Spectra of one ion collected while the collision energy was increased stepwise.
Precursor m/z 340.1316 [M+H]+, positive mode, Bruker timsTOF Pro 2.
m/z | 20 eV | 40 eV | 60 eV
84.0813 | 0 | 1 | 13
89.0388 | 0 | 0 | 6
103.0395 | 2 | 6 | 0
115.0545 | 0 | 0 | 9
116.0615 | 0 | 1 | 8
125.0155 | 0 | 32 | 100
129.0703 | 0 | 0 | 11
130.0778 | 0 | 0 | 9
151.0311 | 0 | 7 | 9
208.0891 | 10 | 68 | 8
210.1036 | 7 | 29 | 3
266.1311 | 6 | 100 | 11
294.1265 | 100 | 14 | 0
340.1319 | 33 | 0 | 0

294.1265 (C16H21ClNO2+) is most intense at low collision energy but is overtaken by 125.0155 (C7H6Cl+) at high collision energy.
Note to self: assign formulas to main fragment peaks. 294.1265 C16H21ClNO2+, 266.1311 C15H21ClNO+, 210.1036 C12H17ClN+, 208.0891 C12H15ClN+, 129.0703 C10H9+, 125.0155 C7H6Cl+, 84.0813 C5H10N+. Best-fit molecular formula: C17H22ClNO4. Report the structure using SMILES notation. COC(C)(C(=O)O)C(=O)N1CCC(Cc2ccccc2Cl)CC1.
